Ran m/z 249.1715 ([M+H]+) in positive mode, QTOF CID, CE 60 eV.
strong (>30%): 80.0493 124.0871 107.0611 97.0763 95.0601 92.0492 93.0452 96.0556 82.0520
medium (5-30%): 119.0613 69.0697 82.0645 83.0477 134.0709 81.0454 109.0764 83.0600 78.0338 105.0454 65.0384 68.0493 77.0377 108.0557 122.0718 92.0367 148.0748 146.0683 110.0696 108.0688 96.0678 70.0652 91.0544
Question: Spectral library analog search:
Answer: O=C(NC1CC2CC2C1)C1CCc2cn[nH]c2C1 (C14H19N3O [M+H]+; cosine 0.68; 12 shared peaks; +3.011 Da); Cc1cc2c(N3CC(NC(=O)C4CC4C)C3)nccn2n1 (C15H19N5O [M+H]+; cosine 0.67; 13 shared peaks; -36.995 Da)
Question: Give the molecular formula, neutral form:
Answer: C13H20N4O
Question: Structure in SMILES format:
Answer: CC1CC(C(=O)Nc2cn[nH]c2C2CCNC2)C1
Question: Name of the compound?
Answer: 3-methyl-N-[5-(pyrrolidin-3-yl)-1H-pyrazol-4-yl]cyclobutane-1-carboxamide
